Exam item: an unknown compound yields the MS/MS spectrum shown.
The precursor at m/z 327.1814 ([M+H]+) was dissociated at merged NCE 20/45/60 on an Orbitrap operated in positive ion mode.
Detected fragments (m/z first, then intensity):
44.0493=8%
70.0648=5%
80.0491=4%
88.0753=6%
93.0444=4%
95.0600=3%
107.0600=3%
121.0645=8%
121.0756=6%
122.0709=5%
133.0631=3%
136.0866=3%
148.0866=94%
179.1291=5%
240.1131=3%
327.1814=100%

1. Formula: C18H22N4O2
2. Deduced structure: COc1cccc(CC(=O)N(C)C2CN(c3ccc(C)nn3)C2)c1
